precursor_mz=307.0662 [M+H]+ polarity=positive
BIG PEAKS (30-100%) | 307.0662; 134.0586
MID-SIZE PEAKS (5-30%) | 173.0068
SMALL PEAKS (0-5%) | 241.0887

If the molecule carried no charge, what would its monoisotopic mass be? 306.0587. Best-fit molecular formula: C13H11FN4O2S. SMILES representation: Cc1cc(S(=O)(=O)Nc2cccn3cnnc23)ccc1F. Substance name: 4-FLUORO-3-METHYL-N-{[1,2,4]TRIAZOLO[4,3-A]PYRIDIN-8-YL}BENZENE-1-SULFONAMIDE. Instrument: Orbitrap ID-X. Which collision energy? NCE 20.
